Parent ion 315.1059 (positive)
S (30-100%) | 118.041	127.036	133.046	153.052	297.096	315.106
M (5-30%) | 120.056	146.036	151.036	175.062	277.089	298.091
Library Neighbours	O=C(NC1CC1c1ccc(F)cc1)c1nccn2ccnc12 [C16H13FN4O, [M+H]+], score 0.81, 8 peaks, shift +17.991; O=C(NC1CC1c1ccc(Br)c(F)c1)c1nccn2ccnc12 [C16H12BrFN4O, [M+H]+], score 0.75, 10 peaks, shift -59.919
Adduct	[M+H]+
Formula	C16H12F2N4O
Precursor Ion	C16H13F2N4O+
Fragments	297.096 C16H11F2N4+; 175.062 C8H7N4O+; 153.052 C9H7F2+; 151.036 C9H5F2+; 146.036 C7H4N3O+; 127.036 C7H5F2+
Groups	amide; benzene ring; imidazole; aryl fluoride
Smiles	O=C(NC1CC1c1ccc(F)cc1F)c1nccn2ccnc12
Instrument	Bruker timsTOF Pro 2
Collision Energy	stepped 20/40/60 eV
Ccs	174.7
